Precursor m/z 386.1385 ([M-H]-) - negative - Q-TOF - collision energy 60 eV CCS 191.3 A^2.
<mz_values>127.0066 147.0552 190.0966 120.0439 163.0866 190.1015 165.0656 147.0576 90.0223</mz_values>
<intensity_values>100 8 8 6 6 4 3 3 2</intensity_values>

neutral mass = 387.1462
candidate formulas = C15H27ClFNO7 (-0.6 ppm), C19H22ClN5O2 (-1.1 ppm), C14H30NO7PS (-5.9 ppm); 103 CHNOPSFCl formulas within 10 ppm
formula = C19H22ClN5O2
fragments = 190.0966 C10H12N3O-, 163.0866 C9H11N2O-, 147.0552 C8H7N2O-, 127.0066 C5H4ClN2-, 120.0439 C7H6NO-
rdbe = 11
smiles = CN(C)c1ccnc(C(=O)N2CCCC(C(=O)Nc3ccc(Cl)cn3)C2)c1
